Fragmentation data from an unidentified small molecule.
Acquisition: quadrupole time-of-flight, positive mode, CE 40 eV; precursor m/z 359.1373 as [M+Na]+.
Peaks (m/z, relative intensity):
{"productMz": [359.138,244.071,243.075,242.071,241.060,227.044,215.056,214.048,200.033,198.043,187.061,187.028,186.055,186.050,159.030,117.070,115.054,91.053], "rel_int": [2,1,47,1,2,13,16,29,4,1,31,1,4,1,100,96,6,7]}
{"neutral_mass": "336.1474", "precursor_ion": "C20H20N2NaO3+", "fragments": "243.075 C11H12N2NaO3+; 214.048 C10H9NNaO3+; 159.030 C7H6NNaO2+; 117.070 C9H9+; 91.053 C7H7+", "diagnostic_ions": "91.053 = benzyl/tropylium", "formula": "C20H20N2O3", "rdbe": "12", "groups": "ester, amide, methoxy, benzene ring, pyridine", "smiles": "C1CC1N(C(=O)c1cccc(C(=O)OC)n1)C1CCc2ccccc21", "name": "methyl 6-[cyclopropyl(2,3-dihydro-1H-inden-1-yl)carbamoyl]pyridine-2-carboxylate"}
